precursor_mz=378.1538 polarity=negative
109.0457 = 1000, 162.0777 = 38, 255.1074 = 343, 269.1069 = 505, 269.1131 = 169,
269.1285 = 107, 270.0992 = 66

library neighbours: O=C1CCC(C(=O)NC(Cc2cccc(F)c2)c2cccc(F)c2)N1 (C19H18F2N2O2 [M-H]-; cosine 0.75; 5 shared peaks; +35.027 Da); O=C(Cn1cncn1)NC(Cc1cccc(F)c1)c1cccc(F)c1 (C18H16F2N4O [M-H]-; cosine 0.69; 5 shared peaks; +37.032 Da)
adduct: [M-H]-
candidate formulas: C21H19F2N5 (+0.6 ppm), C14H25F4NO6 (-1.9 ppm), C17H28Cl2FN3O (+4.6 ppm), C23H22FNO3 (+7.1 ppm), C13H26F4N3O3P (-9.8 ppm); 79 CHNOPSFCl formulas within 10 ppm
formula: C21H19F2N5
precursor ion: C21H18F2N5-
name: N-[1,2-bis(3-fluorophenyl)ethyl]-1,6-dimethyl-1H-pyrazolo[3,4-d]pyrimidin-4-amine
smiles: c1(NC(Cc2cccc(F)c2)c2cccc(F)c2)nc(C)nc2c1cnn2C
instrument: Bruker timsTOF Pro 2
collision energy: 40 eV
ccs: 201.2
